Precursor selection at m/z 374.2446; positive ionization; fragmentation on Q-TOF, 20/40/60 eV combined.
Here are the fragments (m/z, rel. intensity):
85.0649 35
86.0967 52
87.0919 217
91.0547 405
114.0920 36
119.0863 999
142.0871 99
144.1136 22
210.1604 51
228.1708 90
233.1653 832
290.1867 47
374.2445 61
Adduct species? [M+H]+
Neutral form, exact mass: 373.2365
Precursor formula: C21H32N3O3+
Formula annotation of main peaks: 233.1653 C14H21N2O+; 228.1708 C11H22N3O2+; 142.0871 C7H12NO2+; 119.0863 C9H11+; 87.0919 C4H11N2+
Peak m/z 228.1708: C11H22N3O2+
For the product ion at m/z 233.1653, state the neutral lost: C7H11NO2
Neutral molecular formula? C21H31N3O3
Unsaturation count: 8
Predicted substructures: amide; benzene ring; piperazine
SMILES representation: C(=O)(N1CCN(C(=O)CNC(=O)C(C)CC)CC1)C(C)(C)c1ccccc1
